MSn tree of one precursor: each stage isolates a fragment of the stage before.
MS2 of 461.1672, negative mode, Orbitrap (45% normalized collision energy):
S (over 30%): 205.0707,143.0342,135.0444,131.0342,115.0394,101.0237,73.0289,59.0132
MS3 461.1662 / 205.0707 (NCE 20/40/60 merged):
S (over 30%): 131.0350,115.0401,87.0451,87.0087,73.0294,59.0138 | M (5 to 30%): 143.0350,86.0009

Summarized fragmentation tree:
C20H29O12-, minus C12H16O6 gives C8H13O6-
ADDUCT	[M-H]-
FORMULA	C20H30O12
CLASS	Organooxygen compounds
NAME	Forsythoside E
SMILES	C1(OCC2OC(OCCc3ccc(O)c(O)c3)C(O)C(O)C2O)OC(C)C(O)C(O)C1O
REPORTED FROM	Forsythia viridissima, Forsythia suspensa
